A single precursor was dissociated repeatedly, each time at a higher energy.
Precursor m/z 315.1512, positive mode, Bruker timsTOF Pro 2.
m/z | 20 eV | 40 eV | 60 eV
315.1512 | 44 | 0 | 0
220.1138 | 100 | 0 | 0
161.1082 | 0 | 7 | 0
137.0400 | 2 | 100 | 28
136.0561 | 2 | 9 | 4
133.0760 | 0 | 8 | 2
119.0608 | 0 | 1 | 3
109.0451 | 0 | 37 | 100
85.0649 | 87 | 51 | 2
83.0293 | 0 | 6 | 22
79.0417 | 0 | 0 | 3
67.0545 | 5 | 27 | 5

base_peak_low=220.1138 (C13H15FNO+); base_peak_high=109.0451 (C7H6F+)
1. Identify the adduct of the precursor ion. [M+H]+
2. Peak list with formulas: 220.1138 C13H15FNO+; 137.0400 C8H6FO+; 109.0451 C7H6F+; 85.0649 C5H9O+; 67.0545 C5H7+
3. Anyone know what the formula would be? C18H19FN2O2
4. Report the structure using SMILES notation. Cc1cc(C(=O)N(CC2CCCO2)c2ccncc2)ccc1F
